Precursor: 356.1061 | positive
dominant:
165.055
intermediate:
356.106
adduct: [M+H]+
formula: C18H17N3O3S
precursor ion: C18H18N3O3S+
fragments: 165.055 C9H9O3+
name: 2,6-dimethoxy-N-[5-(2-methylphenyl)-1,3,4-thiadiazol-2-yl]benzamide
smiles: COc1cccc(OC)c1C(=O)Nc1nnc(-c2ccccc2C)s1
instrument: Orbitrap ID-X
collision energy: NCE 20
